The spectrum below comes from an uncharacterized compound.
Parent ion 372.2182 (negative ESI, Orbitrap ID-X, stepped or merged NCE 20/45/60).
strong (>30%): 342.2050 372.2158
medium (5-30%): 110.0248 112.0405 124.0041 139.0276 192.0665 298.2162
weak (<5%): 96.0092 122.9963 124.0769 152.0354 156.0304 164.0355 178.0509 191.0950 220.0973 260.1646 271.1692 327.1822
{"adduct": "[M-H]-", "precursor_ion": "C22H30NO4-", "fragments": "192.0665 C10H10NO3-; 139.0276 C6H5NO3-; 124.0041 C5H2NO3-; 112.0405 C5H6NO2-; 110.0248 C5H4NO2-", "formula": "C22H31NO4", "class": "Organoheterocyclic compounds / Pyrrolidines", "smiles": "CC=CC1C=CC2CC(C)CCC2C1(C)C(O)=C1C(=O)C(CO)N(C)C1=O", "name": "Equisetin"}
